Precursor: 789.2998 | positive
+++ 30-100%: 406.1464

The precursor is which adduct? [2M+Na]+
neutral_monoisotopic_mass: 383.1558
Molecular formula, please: C20H19F2N5O
MS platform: Bruker timsTOF Pro 2
Collision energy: 20 eV
CCS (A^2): 260.6
